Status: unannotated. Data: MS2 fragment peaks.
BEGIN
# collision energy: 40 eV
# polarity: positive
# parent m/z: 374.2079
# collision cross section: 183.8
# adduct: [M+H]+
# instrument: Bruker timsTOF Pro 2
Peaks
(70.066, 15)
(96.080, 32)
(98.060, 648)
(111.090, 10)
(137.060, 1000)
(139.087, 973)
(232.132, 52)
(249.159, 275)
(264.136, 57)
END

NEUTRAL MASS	373.2002
FORMULA	C20H27N3O4
SMILES	CCc1oc(C(=O)N2CC3CCC2CN3C(=O)C2CCCC(=O)N2)cc1C
NAME	(6R)-6-[5-(5-ethyl-4-methylfuran-2-carbonyl)-2,5-diazabicyclo[2.2.2]octane-2-carbonyl]piperidin-2-one
